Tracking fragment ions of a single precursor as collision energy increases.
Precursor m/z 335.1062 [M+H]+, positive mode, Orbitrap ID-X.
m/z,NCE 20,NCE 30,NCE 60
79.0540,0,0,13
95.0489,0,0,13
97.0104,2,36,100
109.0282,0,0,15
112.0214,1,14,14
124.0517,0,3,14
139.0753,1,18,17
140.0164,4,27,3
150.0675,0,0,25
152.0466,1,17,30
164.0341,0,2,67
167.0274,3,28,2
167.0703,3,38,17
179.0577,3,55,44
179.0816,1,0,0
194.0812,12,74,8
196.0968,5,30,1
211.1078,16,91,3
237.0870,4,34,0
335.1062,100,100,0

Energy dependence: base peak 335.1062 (C16H19N2O4S+) at low CE -> 97.0104 (C5H5S+) at high CE.
MS2 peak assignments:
237.0870 C11H13N2O4+; 211.1078 C10H15N2O3+; 196.0968 C10H14NO3+; 194.0812 C10H12NO3+; 179.0577 C9H9NO3+; 167.0703 C9H11O3+; 167.0274 C7H7N2OS+; 152.0466 C8H8O3+
Which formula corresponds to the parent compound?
C16H18N2O4S
Compound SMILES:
COc1cc(OC)c(OC)cc1C=NNC(=O)Cc1cccs1
